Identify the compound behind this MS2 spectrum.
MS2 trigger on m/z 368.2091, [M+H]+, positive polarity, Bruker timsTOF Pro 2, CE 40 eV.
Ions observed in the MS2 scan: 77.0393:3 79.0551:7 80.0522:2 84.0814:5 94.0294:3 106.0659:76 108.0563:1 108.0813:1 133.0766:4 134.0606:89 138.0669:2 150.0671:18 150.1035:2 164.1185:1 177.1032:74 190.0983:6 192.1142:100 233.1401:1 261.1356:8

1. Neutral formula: C20H25N5O2
2. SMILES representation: O=C(c1cccn1C1CC1)N1CCOC(c2ccnc(N3CCCC3)n2)C1
3. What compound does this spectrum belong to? 4-(1-cyclopropyl-1H-pyrrole-2-carbonyl)-2-[2-(pyrrolidin-1-yl)pyrimidin-4-yl]morpholine
